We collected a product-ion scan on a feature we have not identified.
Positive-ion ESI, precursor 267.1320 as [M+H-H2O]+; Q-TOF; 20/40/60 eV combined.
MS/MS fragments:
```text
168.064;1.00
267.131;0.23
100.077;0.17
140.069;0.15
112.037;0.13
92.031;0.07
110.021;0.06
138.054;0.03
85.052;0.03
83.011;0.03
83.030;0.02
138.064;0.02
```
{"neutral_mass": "284.1348", "precursor_ion": "C11H18F3N2O2+", "formula": "C11H19F3N2O3", "rdbe": "2", "smiles": "CC(C)(O)CNC(=O)C1COCCN1CC(F)(F)F"}
